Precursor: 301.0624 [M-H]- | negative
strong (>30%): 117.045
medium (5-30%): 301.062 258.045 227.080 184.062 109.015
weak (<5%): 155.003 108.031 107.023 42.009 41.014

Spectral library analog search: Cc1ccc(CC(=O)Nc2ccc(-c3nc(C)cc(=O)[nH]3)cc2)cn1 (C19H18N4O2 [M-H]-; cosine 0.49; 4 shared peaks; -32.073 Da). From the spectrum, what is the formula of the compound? C11H10N8OS. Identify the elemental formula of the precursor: C11H9N8OS-. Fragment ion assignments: 155.003 C4H3N4OS-; 109.015 C3HN4O-. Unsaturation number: 11. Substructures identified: amide, thioether, benzene ring. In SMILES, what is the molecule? O=C(CSc1nnnn1-c1ccccc1)Nc1ncn[nH]1. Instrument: Orbitrap ID-X. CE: stepped or merged NCE 15/20/60.
